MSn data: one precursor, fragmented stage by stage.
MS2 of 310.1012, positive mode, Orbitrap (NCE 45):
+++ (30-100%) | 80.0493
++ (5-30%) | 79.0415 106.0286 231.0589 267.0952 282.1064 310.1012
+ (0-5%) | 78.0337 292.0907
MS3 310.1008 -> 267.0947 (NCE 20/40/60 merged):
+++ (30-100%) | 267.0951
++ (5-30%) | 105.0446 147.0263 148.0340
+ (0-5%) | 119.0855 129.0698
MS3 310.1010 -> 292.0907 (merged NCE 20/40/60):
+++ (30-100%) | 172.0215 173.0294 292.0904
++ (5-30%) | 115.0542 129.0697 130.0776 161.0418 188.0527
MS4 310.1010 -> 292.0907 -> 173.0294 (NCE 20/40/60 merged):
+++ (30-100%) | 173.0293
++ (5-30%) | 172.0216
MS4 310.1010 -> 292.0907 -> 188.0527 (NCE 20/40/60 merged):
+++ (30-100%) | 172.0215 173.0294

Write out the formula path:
C17H16N3OS+ -(CHNO)-> C16H15N2S+
C17H16N3OS+ -(H2O)-> C17H14N3S+ -(C7H7N2)-> C10H7NS+
C17H16N3OS+ -(H2O)-> C17H14N3S+ -(C6H4N2)-> C11H10NS+
- Ion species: [M+H]+
- Based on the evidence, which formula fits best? C17H15N3OS
- Best-matching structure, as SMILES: Cc1ccc(-c2csc(NC(=O)c3ccncc3)n2)cc1C
- What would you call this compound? N-[4-(3,4-dimethylphenyl)-1,3-thiazol-2-yl]pyridine-4-carboxamide
